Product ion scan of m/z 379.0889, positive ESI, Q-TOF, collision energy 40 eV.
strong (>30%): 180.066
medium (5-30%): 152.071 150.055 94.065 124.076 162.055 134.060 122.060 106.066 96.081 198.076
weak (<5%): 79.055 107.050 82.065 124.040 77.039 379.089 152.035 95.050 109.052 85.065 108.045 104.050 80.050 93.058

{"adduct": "[M+H]+", "formula": "C18H19ClN2O3S", "smiles": "O=C(c1coc(C2CCOCC2)n1)N1CCCSc2ccc(Cl)cc21", "name": "7-chloro-5-[2-(oxan-4-yl)-1,3-oxazole-4-carbonyl]-2,3,4,5-tetrahydro-1,5-benzothiazepine"}
